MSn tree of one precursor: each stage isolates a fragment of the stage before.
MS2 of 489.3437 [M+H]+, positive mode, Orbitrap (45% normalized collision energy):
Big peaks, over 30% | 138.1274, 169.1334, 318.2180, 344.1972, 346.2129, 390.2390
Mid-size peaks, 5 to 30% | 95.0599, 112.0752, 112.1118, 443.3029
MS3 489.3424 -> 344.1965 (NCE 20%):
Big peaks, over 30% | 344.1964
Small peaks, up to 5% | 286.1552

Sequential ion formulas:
C27H45N4O4+ -(C8H19NO)-> C19H26N3O3+
formula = C27H44N4O4
smiles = CCOC(=O)c1[nH]c(C)c(CCC(=O)N2CCCC(C(=O)NCCCN3CCCCCC3)C2)c1C
